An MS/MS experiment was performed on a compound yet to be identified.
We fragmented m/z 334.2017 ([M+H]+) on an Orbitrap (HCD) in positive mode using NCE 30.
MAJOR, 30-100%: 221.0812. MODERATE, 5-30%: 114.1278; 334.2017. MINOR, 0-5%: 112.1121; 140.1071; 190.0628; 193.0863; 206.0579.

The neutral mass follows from [M+H]+ as 334.2017 - 1.0073 = 333.1944 Da.
Note: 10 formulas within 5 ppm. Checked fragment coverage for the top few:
C19H27NO4 +1.2 ppm, 100%
C17H29F2NOS +1.9 ppm, 100%
C9H25F2N7O4 +2.4 ppm, 91%
Result: C19H27NO4 (+1.2 ppm, RDBE 7). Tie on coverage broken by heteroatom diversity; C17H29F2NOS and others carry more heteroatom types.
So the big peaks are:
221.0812 C12H13O4+, loss of C7H15N
193.0863 C11H13O3+, loss of C8H15NO
190.0628 C11H10O3+, loss of C8H18NO
114.1278 C7H16N+, loss of C12H12O4
Fragment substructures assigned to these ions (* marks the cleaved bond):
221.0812 *C(=O)C=Cc1cc(OC)c(OC)c(OC)c1
193.0863 *C=Cc1cc(OC)c(OC)c(OC)c1
114.1278 *N1CCCCCCC1
The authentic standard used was Cinoctramide, C19H27NO4, SMILES COc1cc(C=CC(=O)N2CCCCCCC2)cc(OC)c1OC.
